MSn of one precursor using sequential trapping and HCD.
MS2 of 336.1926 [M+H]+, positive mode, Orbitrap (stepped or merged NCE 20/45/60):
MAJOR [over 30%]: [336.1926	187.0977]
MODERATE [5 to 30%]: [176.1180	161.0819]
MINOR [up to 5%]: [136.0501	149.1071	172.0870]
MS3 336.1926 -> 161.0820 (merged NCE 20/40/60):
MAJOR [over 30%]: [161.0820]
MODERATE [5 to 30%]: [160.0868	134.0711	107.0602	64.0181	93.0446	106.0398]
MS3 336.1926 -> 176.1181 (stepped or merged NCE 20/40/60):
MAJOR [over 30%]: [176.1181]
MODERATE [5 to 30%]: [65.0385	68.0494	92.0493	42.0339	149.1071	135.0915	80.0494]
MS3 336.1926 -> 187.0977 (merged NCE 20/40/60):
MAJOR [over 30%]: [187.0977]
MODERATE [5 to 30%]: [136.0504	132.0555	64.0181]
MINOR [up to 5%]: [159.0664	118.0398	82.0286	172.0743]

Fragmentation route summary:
C18H22N7+ -(C10H13N3)-> C8H9N4+
C18H22N7+ -(C8H8N4)-> C10H14N3+
C18H22N7+ -(C8H11N3)-> C10H11N4+
{"formula": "C18H21N7", "smiles": "Cc1nc(C2CC2)cc(N2CCN(c3nccn4nccc34)CC2)n1", "name": "4-cyclopropyl-2-methyl-6-(4-{pyrazolo[1,5-a]pyrazin-4-yl}piperazin-1-yl)pyrimidine"}
